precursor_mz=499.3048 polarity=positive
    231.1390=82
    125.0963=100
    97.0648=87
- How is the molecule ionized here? [M+H-H2O]+
- Monoisotopic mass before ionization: 516.3087
- Formula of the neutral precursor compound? C30H44O7
- Sum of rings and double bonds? 9
- Which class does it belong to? Triterpenoids
- Identify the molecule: Ganoderic acid A
- Any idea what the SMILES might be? CC(CC(=O)CC(C)C1CC(O)C2(C)C3=C(C(=O)CC12C)C1(C)CCC(=O)C(C)(C)C1CC3O)C(=O)O
- Source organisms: Ganoderma lucidum, Ganoderma sinense
- Which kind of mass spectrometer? Orbitrap ID-X
- CE: NCE 30%
